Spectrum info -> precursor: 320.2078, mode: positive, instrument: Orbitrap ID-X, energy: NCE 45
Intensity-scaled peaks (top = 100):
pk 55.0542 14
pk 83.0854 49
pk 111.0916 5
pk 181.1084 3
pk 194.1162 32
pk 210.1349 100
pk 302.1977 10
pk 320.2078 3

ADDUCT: [M+H]+
NEUTRAL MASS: 319.2008
PRECURSOR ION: C16H26N5O2+
FRAGMENTS: 302.1977 C16H24N5O+; 210.1349 C9H16N5O+; 194.1162 C9H14N4O+; 83.0854 C6H11+; 55.0542 C4H7+
NEUTRAL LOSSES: H2O (water) to 302.1977
FORMULA: C16H25N5O2
RDBE: 7
GROUPS: amide; methoxy; aniline nitrogen; pyrrolidine
SMILES: COc1nc(CNC(=O)C2CCCCC2)nc(N2CCCC2)n1
